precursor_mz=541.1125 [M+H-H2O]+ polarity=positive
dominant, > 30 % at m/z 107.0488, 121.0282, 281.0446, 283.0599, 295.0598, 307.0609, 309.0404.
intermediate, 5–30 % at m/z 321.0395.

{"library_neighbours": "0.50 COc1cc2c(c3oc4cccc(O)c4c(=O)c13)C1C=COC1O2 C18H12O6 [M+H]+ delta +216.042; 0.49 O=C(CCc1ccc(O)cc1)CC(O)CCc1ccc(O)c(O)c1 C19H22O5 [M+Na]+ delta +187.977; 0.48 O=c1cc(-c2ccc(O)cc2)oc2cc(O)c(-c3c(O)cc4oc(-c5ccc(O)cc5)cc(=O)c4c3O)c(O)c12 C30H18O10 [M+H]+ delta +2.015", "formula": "C30H22O11", "diagnostic_ions": "107.0488 = hydroxybenzyl", "rdbe": "20", "class": "2-arylbenzofuran flavonoids", "smiles": "O=C1c2c(O)cc(O)cc2OC12c1c(cc(O)c3c1OC(c1ccc(O)cc1)C(O)C3)OC2(O)c1ccc(O)cc1", "instrument": "Orbitrap ID-X", "collision_energy": "60% (normalized)"}
